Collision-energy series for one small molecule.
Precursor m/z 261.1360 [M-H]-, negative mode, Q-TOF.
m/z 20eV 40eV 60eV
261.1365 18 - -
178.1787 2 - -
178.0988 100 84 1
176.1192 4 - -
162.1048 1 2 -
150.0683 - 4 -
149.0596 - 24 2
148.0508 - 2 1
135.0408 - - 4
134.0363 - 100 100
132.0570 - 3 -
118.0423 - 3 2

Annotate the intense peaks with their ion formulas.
178.0988 C9H12N3O-
Neutral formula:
C13H18N4O2
SMILES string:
CCC(CC)c1cc(NC(=O)c2cc(C)no2)[nH]n1
Name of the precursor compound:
3-methyl-N-[3-(pentan-3-yl)-1H-pyrazol-5-yl]-1,2-oxazole-5-carboxamide
